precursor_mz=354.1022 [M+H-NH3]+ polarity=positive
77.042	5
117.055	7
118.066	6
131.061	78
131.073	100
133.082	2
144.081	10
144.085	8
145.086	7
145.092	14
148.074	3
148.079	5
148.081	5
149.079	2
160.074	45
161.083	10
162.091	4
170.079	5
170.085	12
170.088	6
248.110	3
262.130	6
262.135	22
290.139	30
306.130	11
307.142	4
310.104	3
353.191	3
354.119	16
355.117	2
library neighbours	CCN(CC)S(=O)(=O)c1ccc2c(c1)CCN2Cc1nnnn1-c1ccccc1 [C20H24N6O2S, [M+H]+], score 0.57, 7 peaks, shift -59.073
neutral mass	370.1212
candidate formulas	C17H18N6O2S (+0.8 ppm), C15H28Cl2N2O2S (-9.1 ppm), C22H17F3O2 (+9.2 ppm); 121 CHNOPSFCl formulas within 10 ppm
formula	C17H18N6O2S
fragments	290.139 C17H16N5+; 161.083 C8H9N4+; 131.073 C9H9N+
smiles	CC1Cc2cc(S(N)(=O)=O)ccc2N1Cc1nnnn1-c1ccccc1
instrument	Bruker timsTOF Pro 2
collision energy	20 eV
ccs	183.9
